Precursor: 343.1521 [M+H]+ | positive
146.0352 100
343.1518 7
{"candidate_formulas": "C16H18N6O3 (+2.3 ppm), C13H22ClF3N4O (+4.1 ppm), C20H22O5 (-5.6 ppm), C17H27O3PS (+8.7 ppm), C21H18N4O (-9.5 ppm); 60 CHNOPSFCl formulas within 10 ppm", "formula": "C16H18N6O3", "fragments": "146.0352 C7H4N3O+", "smiles": "CCn1cc(OC2COCC2NC(=O)c2cnn3ncccc23)cn1", "name": "N-[(3S,4S)-4-[(1-ethyl-1H-pyrazol-4-yl)oxy]oxolan-3-yl]pyrazolo[1,5-b]pyridazine-3-carboxamide", "instrument": "Bruker timsTOF Pro 2", "collision_energy": "20/40/60 eV combined", "ccs": "178.7"}
